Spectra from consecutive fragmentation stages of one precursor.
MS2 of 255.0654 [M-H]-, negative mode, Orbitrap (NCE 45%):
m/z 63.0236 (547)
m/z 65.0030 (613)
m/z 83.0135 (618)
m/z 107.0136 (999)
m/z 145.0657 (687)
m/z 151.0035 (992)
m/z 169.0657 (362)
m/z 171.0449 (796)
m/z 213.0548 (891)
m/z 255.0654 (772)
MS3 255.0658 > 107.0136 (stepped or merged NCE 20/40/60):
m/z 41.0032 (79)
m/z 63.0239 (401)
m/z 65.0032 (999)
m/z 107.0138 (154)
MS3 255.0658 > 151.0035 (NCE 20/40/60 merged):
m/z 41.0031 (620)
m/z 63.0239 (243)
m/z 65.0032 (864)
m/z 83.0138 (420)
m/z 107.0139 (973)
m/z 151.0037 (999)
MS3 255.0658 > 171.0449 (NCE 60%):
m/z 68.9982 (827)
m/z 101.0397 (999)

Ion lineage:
C15H11O4- -(C9H8O2)-> C6H3O2-
C15H11O4- -(C8H8)-> C7H3O4-
What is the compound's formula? C15H12O4
Structural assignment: C1(c2ccccc2)CC(=O)c2c(O)cc(O)cc2O1
List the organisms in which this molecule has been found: Glycyrrhiza glabra, Boesenbergia rotunda, Populus candicans, among others
